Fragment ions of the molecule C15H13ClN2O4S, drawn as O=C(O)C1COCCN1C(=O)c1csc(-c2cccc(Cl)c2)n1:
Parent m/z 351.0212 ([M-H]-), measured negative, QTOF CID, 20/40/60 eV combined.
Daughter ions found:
strong (>30%): 193.984 [C9H5ClNS-] 237.974 307.033 [C14H12ClN2O2S-]
medium (5-30%): 170.027 351.023 [C15H12ClN2O4S-]
CCS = 186.0
